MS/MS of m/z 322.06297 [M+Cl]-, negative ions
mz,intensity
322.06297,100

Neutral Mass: 287.0940
Candidate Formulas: C10H19ClFNO5 (0.0 ppm), C11H17N3O4S (-1.4 ppm), C11H23ClFNS2 (-3.1 ppm); 19 CHNOPSFCl formulas within 5 ppm
Formula: C11H17N3O4S
Instrument: Orbitrap ID-X
Collision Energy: merged NCE 15/20/60
